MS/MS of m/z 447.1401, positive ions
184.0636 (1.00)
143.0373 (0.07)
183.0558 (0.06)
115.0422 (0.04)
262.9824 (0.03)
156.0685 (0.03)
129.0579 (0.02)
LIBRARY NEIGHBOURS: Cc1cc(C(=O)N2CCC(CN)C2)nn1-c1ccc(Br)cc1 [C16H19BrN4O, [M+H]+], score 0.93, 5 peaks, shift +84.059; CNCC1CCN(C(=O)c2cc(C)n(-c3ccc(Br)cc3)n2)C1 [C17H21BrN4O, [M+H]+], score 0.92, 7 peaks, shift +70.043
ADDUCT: [M+H]+
NEUTRAL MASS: 446.1317
FORMULA: C21H27BrN4O2
SMILES: Cc1cc(C(=O)N2CCCC(C3CC(N)CCO3)C2)nn1-c1ccc(Br)cc1
INSTRUMENT: Bruker timsTOF Pro 2
COLLISION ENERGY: 60 eV
CCS: 192.3
